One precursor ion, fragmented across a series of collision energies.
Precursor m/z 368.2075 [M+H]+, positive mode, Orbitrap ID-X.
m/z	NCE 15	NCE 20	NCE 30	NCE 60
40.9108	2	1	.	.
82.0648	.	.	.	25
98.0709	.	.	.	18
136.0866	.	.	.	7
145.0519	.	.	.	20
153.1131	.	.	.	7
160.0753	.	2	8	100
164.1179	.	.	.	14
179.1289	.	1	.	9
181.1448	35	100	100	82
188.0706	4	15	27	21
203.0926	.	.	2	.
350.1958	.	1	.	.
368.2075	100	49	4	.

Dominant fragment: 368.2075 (C20H26N5O2+) at low energy, 160.0753 (C10H10NO+) at high energy.
1. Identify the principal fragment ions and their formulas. 188.0706 C11H10NO2+; 181.1448 C9H17N4+; 164.1179 C9H14N3+; 160.0753 C10H10NO+; 98.0709 C4H8N3+; 82.0648 C5H8N+
2. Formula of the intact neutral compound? C20H25N5O2
3. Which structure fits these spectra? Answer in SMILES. CCn1cnnc1C1CCN(C(=O)Cc2c[nH]c3ccc(OC)cc23)CC1
